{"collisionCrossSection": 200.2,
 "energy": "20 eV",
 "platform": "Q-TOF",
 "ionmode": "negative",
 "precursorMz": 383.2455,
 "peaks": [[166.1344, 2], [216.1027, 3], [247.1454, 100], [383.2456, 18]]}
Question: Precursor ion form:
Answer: [M-H]-
Question: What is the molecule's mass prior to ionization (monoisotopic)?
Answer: 384.2525
Question: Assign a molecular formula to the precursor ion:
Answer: C22H31N4O2-
Question: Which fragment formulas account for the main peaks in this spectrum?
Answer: 247.1454 C14H19N2O2-
Question: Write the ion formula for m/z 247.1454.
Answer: C14H19N2O2-
Question: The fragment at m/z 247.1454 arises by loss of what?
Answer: C8H12N2
Question: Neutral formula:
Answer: C22H32N4O2
Question: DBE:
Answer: 9
Question: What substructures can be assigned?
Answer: amide, benzene ring, pyrazole
Question: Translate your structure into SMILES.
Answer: CCC(C)C(NC(=O)c1ccccc1)C(=O)N(C)Cc1cc(C(C)(C)C)[nH]n1
Question: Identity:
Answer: N-[(5-tert-butyl-1H-pyrazol-3-yl)methyl]-N,3-dimethyl-2-(phenylformamido)pentanamide
